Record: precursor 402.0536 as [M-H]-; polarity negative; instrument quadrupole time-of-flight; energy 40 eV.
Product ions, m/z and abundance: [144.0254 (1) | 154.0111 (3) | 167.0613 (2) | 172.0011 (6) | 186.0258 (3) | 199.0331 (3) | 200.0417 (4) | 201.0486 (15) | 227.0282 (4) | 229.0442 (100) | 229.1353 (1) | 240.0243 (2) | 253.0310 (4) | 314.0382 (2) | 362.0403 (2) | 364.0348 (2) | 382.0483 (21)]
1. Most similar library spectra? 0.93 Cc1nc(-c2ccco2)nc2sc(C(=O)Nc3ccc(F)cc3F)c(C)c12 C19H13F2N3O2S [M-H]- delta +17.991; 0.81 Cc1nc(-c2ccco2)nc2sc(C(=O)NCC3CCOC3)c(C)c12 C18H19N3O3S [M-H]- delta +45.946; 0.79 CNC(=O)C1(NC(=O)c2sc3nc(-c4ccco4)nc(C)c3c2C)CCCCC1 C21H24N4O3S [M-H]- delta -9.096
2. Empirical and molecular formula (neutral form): C19H12F3N3O2S
3. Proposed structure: O=C(Nc1ccc(F)c(F)c1F)c1sc2nc(-c3ccco3)nc(C)c2c1C
4. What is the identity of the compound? 2-(furan-2-yl)-4,5-dimethyl-N-(2,3,4-trifluorophenyl)thieno[2,3-d]pyrimidine-6-carboxamide
